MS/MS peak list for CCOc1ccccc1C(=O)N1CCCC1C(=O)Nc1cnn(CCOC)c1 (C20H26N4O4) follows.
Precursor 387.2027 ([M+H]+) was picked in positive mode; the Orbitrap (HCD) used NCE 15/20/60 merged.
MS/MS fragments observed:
Mass: 93.0695; 103.0538; 121.0282; 121.0643; 131.0487; 149.0594; 218.1176; 246.1126
Intensity: 14; 9; 45; 82; 17; 100; 56; 90
ann: C7H9+; C8H7+; C7H5O2+; C8H9O+; C9H7O+; C9H9O2+; C13H16NO2+; C14H16NO3+
